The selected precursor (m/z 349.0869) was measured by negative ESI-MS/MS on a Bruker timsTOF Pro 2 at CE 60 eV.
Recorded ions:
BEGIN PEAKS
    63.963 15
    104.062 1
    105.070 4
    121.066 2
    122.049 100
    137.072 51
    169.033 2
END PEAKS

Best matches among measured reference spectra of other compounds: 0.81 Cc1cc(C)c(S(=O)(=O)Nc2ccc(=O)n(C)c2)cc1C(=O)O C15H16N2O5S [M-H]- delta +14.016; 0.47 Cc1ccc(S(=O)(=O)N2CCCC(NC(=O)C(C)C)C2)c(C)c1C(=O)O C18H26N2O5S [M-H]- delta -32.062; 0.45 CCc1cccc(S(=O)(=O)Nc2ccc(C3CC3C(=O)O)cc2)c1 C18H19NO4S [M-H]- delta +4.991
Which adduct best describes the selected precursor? [M-H]-
How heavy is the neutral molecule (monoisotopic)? 350.0936
Formula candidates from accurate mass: C16H18N2O5S (+1.5 ppm), C21H15FO4 (-3.6 ppm), C8H23ClN6O3S2 (-5.7 ppm), C8H21Cl2FN8S (-8.3 ppm); 114 CHNOPSFCl formulas within 10 ppm
Empirical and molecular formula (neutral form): C16H18N2O5S
Interpret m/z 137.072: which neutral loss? C9H8O4S
Total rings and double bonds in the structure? 9
Enter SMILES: Cc1cc(S(=O)(=O)Nc2c(C)ccn(C)c2=O)cc(C(=O)O)c1C
